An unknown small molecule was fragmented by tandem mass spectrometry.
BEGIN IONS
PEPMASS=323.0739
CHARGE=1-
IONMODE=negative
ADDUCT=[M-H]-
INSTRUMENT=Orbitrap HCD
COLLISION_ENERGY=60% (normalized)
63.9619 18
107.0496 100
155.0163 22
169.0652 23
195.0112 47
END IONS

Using [M-H]-, the arithmetic 323.0739 + 1.0073 gives 324.0812 Da for M.
Q: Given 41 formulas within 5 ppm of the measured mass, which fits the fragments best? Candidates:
C13H17N4O2PS +0.6 ppm, 100%
C9H14F2N6O3S -1.4 ppm, 100%
C19H16O3S -2.6 ppm, 100%
Result: C19H16O3S (-2.6 ppm, RDBE 12). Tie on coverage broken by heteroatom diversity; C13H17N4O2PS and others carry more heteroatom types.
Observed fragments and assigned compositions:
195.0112 C9H7O3S-, loss of C10H8
169.0652 C12H9O-, loss of C7H6O2S
155.0163 C7H7O2S-, loss of C12H8O
63.9619 O2S-, loss of C19H15O
Top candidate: 1-(2-Naphthyl)-2-tosylethanone, C19H16O3S, SMILES c12ccccc1cc(C(=O)CS(=O)(=O)c1ccc(C)cc1)cc2
